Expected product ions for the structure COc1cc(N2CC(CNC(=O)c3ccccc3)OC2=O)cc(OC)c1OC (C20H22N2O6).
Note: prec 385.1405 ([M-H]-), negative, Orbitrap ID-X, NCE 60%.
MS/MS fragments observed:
Peak,m/z,intensité
1,152.0344,1000
2,167.0579,289
3,180.0657,169
4,163.0266,116
5,178.0500,99
6,165.0422,78
7,137.0107,28
8,120.0449,27
9,311.1033,25
10,146.0604,20
11,139.0394,20
